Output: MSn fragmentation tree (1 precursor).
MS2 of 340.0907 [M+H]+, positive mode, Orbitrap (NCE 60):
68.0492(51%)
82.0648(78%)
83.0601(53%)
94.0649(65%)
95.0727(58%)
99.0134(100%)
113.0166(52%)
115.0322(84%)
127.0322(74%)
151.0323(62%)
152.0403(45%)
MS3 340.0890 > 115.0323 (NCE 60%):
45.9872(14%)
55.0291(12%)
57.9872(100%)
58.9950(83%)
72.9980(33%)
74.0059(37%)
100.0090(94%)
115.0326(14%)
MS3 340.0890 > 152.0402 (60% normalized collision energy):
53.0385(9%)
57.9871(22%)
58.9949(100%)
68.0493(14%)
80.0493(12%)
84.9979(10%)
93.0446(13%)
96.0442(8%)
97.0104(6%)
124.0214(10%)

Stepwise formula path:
C13H18N5O2S2+ -(C9H11N3O2S)-> C4H7N2S+
C13H18N5O2S2+ -(C6H10N3O2S)-> C7H8N2S+
So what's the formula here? C13H17N5O2S2
SMILES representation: Cn1ccnc1S(=O)(=O)N1CC2CN(c3nccs3)CC2C1
